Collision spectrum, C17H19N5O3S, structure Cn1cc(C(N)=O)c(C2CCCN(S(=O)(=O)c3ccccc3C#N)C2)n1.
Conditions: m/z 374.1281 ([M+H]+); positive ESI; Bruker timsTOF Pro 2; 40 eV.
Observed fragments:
moderate, 5 to 30%: m/z 108.069 [C6H8N2+]; 123.056 [C6H7N2O+]; 124.064; 133.077 [C8H9N2+]; 134.078; 135.090 [C8H11N2+]; 148.089; 161.072 [C9H9N2O+]; 162.076; 162.103 [C9H12N3+]; 163.086 [C9H11N2O+]; 172.088 [C10H10N3+]; 173.096; 174.103 [C10H12N3+]
major, over 30%: m/z 147.093 [C9H11N2+]; 163.111; 175.087 [C10H11N2O+]; 176.083 [C9H10N3O+]; 190.098 [C10H12N3O+]; 191.106
Collision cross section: 180.4
